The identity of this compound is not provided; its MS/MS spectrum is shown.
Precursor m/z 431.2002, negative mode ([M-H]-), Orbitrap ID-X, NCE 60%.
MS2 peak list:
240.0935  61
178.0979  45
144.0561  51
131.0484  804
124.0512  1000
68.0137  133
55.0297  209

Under [M-H]-, neutral M equals 431.2002 + 1.0073 = 432.2075 Da.
Accurate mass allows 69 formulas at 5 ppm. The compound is C24H25FN6O (+0.2 ppm, 15 rings plus double bonds).
Peak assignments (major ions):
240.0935 C14H11FN3-, loss of C10H13N3O
178.0979 C9H12N3O-, loss of C15H12FN3
144.0561 C8H6N3-, loss of C16H18FN3O
124.0512 C5H6N3O-, loss of C19H18FN3
Give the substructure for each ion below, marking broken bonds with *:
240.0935 *N(*)c1nc2ccccc2n1Cc1ccc(F)cc1
124.0512 *N(C)c1nccc(=O)[nH]1
Solution: Mizolastine (C24H25FN6O), SMILES CN(c1nccc(=O)[nH]1)C1CCN(c2nc3ccccc3n2Cc2ccc(F)cc2)CC1.
Which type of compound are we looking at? Organoheterocyclic compounds / Benzimidazoles
